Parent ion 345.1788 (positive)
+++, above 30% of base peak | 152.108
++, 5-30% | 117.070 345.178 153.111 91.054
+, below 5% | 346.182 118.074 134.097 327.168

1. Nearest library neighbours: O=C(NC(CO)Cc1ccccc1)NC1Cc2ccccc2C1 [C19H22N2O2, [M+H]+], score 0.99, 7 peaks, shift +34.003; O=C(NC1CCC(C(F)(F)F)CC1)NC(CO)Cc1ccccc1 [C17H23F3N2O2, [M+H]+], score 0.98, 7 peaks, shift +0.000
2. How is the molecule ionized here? [M+H]+
3. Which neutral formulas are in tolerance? C17H23F3N2O2 (+1.0 ppm), C13H30FN2O3PS (+4.8 ppm), C10H26FN6O4P (-6.4 ppm); 50 CHNOPSFCl formulas within 10 ppm
4. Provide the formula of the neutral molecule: C17H23F3N2O2
5. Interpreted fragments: 117.070 C9H9+, 91.054 C7H7+
6. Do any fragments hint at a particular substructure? 91.054 = benzyl/tropylium
7. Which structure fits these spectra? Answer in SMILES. O=C(NC(CO)Cc1ccccc1)NC1CCCC(C(F)(F)F)C1
8. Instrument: Bruker timsTOF Pro 2
9. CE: 20 eV
10. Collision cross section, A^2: 175.2
